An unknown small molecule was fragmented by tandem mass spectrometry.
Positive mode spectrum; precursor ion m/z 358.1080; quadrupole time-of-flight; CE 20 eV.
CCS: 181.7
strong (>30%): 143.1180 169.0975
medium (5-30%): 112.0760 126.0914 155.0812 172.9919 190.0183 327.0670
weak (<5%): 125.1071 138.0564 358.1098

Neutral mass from [M+H]+: 358.1080 - 1.0073 = 357.1007 Da.
Got 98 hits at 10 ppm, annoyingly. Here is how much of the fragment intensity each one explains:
C15H15N7O2S -0.2 ppm, 100%
C9H14F3N7O5 -0.4 ppm, 100%
C16H21Cl2N3O2 -1.0 ppm, 100%
Peak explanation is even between C16H21Cl2N3O2 and C15H15N7O2S. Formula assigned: C16H21Cl2N3O2 (-1.0 ppm, RDBE 7).
Main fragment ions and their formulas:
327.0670 C15H17Cl2N2O2+, loss of methylamine (CH5N)
190.0183 C8H10Cl2N+, loss of C8H12N2O2
172.9919 C8H7Cl2+, loss of C8H15N3O2
169.0975 C8H13N2O2+, loss of C8H9Cl2N
155.0812 C7H11N2O2+, loss of C9H11Cl2N
143.1180 C7H15N2O+, loss of C9H7Cl2NO
126.0914 C7H12NO+, loss of C9H10Cl2N2O
125.1071 C7H13N2+, loss of C9H9Cl2NO2
112.0760 C6H10NO+, loss of C10H12Cl2N2O
Which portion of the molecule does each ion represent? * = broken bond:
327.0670 *C(=O)C1CCCC1NC(=O)NC(C)c1ccc(Cl)cc1Cl
190.0183 *NC(C)c1ccc(Cl)cc1Cl
172.9919 *C(C)c1ccc(Cl)cc1Cl
169.0975 *C(=O)NC1CCCC1C(=O)NC
Here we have 2-({[(1R)-1-(2,4-dichlorophenyl)ethyl]carbamoyl}amino)-N-methylcyclopentane-1-carboxamide, C16H21Cl2N3O2, whose SMILES is CNC(=O)C1CCCC1NC(=O)NC(C)c1ccc(Cl)cc1Cl.
